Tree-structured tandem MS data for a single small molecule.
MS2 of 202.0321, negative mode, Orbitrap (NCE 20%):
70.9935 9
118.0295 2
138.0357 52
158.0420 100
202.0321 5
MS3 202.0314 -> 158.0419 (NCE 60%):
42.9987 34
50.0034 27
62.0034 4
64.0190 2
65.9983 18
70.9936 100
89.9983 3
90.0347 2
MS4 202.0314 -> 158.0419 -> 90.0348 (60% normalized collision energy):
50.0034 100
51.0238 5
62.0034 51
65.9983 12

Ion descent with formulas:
C8H6F2NO3- -(CO2)-> C7H6F2NO- -(CH2F2O)-> C6H4N-
1. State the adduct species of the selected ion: [M-H]-
2. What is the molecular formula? C8H7F2NO3
3. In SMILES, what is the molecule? O=C(O)c1oc(C2CC2)nc1C(F)F
4. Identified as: 2-cyclopropyl-4-(difluoromethyl)-1,3-oxazole-5-carboxylic acid
